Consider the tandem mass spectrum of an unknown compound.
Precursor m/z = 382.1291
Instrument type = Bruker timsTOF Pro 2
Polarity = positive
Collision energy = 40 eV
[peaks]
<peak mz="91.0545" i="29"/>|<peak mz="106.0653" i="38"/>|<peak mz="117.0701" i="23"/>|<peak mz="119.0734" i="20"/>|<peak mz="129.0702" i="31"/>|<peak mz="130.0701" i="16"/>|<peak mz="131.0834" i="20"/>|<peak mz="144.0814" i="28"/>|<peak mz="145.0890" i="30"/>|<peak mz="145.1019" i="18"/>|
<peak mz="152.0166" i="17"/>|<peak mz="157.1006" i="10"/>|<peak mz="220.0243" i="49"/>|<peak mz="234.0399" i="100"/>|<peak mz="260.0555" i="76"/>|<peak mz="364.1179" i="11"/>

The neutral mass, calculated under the [M+H]+ assumption, is 382.1291 - 1.0073 = 381.1218 Da.
Accurate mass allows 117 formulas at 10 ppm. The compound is C19H21F2NO3S (+2.1 ppm, 9 rings plus double bonds).
Candidate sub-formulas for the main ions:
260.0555 C11H12F2NO2S+, loss of C8H10O
234.0399 C9H10F2NO2S+, loss of C10H12O
220.0243 C8H8F2NO2S+, loss of C11H14O
145.0890 C10H11N+, loss of C9H11F2O3S
129.0702 C10H9+, loss of C9H13F2NO3S
119.0734 C8H9N+, loss of C11H13F2O3S
117.0701 C9H9+, loss of C10H13F2NO3S
106.0653 C7H8N+, loss of C12H14F2O3S
91.0545 C7H7+, loss of C12H15F2NO3S; benzyl/tropylium
Fragment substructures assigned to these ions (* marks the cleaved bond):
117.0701 *CCC(*)c1ccccc1
91.0545 *C(*)c1ccccc1
Our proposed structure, C1(CO)CN(c2ccccc2S(=O)(=O)C(F)F)CCC1c1ccccc1, matches the formula C19H21F2NO3S.
